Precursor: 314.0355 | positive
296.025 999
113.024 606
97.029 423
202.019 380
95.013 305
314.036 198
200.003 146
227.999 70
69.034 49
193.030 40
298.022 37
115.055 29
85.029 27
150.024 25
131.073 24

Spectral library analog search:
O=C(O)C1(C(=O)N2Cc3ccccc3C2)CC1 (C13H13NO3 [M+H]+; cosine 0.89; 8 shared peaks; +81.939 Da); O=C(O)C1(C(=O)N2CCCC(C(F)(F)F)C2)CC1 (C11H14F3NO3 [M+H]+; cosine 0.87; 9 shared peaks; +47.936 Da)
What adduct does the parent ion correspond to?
[M+H]+
Formulas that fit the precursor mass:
C10H5F6N3O2 (-1.2 ppm), C14H13Cl2NO3 (+3.1 ppm), C8H5F2N9OS (-7.5 ppm), C10H13F2NO4S2 (+9.0 ppm), C8H12ClN3O8 (-9.8 ppm); 77 CHNOPSFCl formulas within 10 ppm
Which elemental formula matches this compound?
C14H13Cl2NO3
Structural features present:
carboxylic acid; amide; benzene ring; aryl chloride
Compound:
1-(6,8-dichloro-1,2,3,4-tetrahydroisoquinoline-2-carbonyl)cyclopropane-1-carboxylic acid
Which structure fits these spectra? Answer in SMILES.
O=C(O)C1(C(=O)N2CCc3cc(Cl)cc(Cl)c3C2)CC1
MS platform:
Bruker timsTOF Pro 2
Which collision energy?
20/40/60 eV combined
CCS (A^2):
168.3
